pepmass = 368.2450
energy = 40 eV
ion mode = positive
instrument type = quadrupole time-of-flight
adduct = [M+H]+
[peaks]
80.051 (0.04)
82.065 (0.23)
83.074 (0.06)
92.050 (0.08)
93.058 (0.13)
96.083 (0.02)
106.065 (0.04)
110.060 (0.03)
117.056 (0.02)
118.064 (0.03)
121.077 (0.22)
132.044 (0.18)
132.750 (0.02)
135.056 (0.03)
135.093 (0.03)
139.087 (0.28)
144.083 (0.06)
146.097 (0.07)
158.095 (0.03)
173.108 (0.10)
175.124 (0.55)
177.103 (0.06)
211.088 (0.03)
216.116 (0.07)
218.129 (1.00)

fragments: 218.129 C12H16N3O+; 175.124 C11H15N2+; 139.087 C7H11N2O+; 121.077 C7H9N2+; 82.065 C5H8N+
formula: C21H29N5O
smiles: CN(C)Cc1cccc(NC(=O)NC2CCN(Cc3ccccn3)CC2)c1
